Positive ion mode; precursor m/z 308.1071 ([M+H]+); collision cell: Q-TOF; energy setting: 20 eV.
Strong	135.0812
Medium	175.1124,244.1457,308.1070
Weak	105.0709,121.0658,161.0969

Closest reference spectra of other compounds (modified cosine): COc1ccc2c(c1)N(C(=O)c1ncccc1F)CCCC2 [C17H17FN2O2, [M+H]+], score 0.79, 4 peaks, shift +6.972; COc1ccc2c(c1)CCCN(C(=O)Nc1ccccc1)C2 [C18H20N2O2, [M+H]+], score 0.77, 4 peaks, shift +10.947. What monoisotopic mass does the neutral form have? 307.0991. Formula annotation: C14H17N3O3S. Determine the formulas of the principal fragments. 135.0812 C9H11O+; 105.0709 C8H9+. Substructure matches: sulfone, methoxy, benzene ring. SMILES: COc1ccc(CCS(=O)(=O)c2nncn2C2CC2)cc1.
